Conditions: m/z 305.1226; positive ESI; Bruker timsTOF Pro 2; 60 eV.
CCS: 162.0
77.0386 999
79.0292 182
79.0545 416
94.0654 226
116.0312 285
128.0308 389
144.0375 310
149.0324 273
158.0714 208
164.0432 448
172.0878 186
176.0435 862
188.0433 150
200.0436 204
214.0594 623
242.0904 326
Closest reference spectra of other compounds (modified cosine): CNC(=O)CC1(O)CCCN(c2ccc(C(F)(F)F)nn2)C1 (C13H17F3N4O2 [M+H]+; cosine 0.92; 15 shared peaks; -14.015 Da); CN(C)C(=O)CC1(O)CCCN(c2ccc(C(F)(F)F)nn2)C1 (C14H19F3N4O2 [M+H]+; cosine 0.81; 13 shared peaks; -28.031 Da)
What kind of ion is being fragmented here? [M+H]+
Formulas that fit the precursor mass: C12H15F3N4O2 (+2.0 ppm), C10H21FO9 (-5.4 ppm), C8H22Cl2N6O2 (-9.2 ppm); 42 CHNOPSFCl formulas within 10 ppm
Suggest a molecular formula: C12H15F3N4O2
Exercise: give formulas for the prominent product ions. 242.0904 C11H11F3N3+, 214.0594 C9H7F3N3+, 176.0435 C6H5F3N3+, 164.0432 C5H5F3N3+, 158.0714 C9H8N3+, 149.0324 C5H4F3N2+, 94.0654 C6H8N+, 79.0545 C6H7+
RDBE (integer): 6
Identify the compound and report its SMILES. C1CN(c2ccc(C(F)(F)F)nn2)CC(O)(CC(N)=O)C1
Name: 2-{3-hydroxy-1-[6-(trifluoromethyl)pyridazin-3-yl]piperidin-3-yl}acetamide
